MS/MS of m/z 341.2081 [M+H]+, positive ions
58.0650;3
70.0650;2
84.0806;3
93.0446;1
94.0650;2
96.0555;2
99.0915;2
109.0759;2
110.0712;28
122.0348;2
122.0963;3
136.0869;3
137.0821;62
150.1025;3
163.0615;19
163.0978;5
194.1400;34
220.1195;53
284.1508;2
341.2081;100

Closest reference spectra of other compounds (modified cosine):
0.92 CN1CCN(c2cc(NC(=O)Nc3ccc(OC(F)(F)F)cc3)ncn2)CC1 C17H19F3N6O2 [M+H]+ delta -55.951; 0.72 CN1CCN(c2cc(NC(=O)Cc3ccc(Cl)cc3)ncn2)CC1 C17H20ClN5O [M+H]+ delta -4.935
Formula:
C18H24N6O
PRECURSOR_FORMULA:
C18H25N6O+
Main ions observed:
220.1195 C10H14N5O+; 194.1400 C9H16N5+; 163.0978 C8H11N4+; 163.0615 C7H7N4O+; 150.1025 C8H12N3+; 137.0821 C6H9N4+; 122.0963 C8H12N+; 84.0806 C5H10N+
Proposed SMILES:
CCc1ccccc1NC(=O)Nc1cc(N2CCN(C)CC2)ncn1
Instrument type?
Orbitrap ID-X
Which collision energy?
NCE 20/30/60 merged
